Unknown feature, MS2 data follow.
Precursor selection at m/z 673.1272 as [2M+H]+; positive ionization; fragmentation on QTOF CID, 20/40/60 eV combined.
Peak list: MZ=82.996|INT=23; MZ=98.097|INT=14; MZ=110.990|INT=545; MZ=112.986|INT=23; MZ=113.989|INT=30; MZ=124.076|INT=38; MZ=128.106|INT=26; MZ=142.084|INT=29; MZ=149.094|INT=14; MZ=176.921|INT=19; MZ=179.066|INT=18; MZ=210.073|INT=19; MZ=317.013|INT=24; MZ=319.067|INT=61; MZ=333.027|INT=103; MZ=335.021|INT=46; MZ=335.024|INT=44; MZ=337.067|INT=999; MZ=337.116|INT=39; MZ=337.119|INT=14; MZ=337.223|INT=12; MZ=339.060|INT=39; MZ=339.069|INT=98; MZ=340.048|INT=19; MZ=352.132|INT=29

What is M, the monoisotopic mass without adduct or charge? 336.0602. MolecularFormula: C15H16N2O3S2. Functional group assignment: carboxylic acid; amide; piperidine; thiophene; thiazole. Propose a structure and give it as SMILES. Cc1nc(C2CCN(C(=O)c3ccsc3)CC2)sc1C(=O)O.
